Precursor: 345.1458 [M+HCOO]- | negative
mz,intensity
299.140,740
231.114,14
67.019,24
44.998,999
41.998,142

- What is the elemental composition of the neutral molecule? C17H20N2O3
- Identify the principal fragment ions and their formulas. 299.140 C17H19N2O3-, 41.998 CNO-
- Suggested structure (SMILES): Cc1ccc(C(=O)NCCCNC(=O)c2ccco2)cc1C
- Instrument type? Orbitrap ID-X
- Energy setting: stepped or merged NCE 15/20/60
